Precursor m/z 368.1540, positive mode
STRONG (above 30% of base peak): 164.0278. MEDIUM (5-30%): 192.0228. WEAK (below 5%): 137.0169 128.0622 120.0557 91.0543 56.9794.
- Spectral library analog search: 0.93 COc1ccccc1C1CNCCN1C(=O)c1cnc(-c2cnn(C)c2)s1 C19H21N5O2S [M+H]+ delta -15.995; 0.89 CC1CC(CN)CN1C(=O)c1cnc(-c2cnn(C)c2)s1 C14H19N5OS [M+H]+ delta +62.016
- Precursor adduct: [M+H]+
- Determine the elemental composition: C19H21N5OS
- Functional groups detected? amide; primary amine; benzene ring; pyrrolidine; pyrazole; thiazole
- Putative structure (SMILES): c1cccc(C2CN(C(=O)c3cnc(-c4cnn(C)c4)s3)CC2CN)c1
- Which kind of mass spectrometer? Orbitrap ID-X
- CE: NCE 60%
